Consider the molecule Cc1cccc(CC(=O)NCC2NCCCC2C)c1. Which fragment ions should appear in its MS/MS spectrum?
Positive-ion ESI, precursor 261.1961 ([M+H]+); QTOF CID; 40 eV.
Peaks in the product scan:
'67.054': 5.6 C5H7+
'70.065': 2.2 C4H8N+
'77.039': 5.3 C6H5+
'79.054': 5.8 C6H7+
'83.086': 7.4 C6H11+
'84.081': 3.3 C5H10N+
'93.070': 3.9 C7H9+
'95.086': 20.3 C7H11+
'103.054': 4.5 C8H7+
'105.070': 100.0 C8H9+
'112.112': 51.6 C7H14N+
'244.170': 26.5 C16H22NO+
